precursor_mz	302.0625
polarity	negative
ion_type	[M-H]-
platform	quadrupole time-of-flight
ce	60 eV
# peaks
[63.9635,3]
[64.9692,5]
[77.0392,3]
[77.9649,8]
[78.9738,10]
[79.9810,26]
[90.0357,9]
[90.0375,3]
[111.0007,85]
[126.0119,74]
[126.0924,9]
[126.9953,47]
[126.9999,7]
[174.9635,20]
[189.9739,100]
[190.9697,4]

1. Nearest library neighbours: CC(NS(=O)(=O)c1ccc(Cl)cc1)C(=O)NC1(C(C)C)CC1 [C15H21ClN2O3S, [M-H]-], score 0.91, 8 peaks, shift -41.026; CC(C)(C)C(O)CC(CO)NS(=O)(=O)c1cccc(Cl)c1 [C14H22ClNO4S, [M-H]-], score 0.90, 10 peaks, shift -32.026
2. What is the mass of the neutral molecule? 303.0696
3. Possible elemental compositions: C13H18ClNO3S (+0.6 ppm), C8H15F2N3O5S (-0.9 ppm), C9H16F2NO6P (+4.8 ppm), C13H12F3NO4 (-6.8 ppm); 52 CHNOPSFCl formulas within 10 ppm
4. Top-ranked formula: C13H18ClNO3S
5. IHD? 5
6. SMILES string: O=S(=O)(NCC(O)C1CCCC1)c1cccc(Cl)c1
